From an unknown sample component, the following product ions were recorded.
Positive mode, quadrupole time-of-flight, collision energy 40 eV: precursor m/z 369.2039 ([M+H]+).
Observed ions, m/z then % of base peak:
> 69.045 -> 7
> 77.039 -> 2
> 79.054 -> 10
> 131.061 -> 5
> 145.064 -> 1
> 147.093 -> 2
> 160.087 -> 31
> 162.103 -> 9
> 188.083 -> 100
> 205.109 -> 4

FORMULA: C19H24N6O2
SMILES: CN(C)c1nc2cc(C(=O)NC3CC(Cn4cccn4)CC3O)ccc2[nH]1
